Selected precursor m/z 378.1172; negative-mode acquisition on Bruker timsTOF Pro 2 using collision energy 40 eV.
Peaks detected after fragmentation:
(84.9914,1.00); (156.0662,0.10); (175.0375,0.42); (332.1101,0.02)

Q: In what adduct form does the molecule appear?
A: [M+HCOO]-
Q: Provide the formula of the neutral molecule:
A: C15H18F3NO4
Q: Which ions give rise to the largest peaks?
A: 175.0375 C8H6F3O-; 156.0662 C7H10NO3-; 84.9914 CF3O-
Q: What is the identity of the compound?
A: N-[(4-hydroxyoxan-4-yl)methyl]-2-[4-(trifluoromethoxy)phenyl]acetamide
Q: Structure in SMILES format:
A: O=C(Cc1ccc(OC(F)(F)F)cc1)NCC1(O)CCOCC1
